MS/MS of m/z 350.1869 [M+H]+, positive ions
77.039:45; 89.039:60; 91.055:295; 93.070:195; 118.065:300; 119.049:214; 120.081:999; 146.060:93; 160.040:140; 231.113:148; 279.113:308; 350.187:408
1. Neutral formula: C21H23N3O2
2. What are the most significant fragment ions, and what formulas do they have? 279.113 C17H15N2O2+, 120.081 C8H10N+, 119.049 C8H7O+, 118.065 C8H8N+, 91.055 C7H7+
3. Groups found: amide; urea; benzene ring; pyrrolidine
4. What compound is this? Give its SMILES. O=C(NCc1cccc(C(=O)N2CCCC2)c1)N1Cc2ccccc2C1
5. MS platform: Bruker timsTOF Pro 2
6. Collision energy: stepped 20/40/60 eV
7. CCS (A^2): 189.5
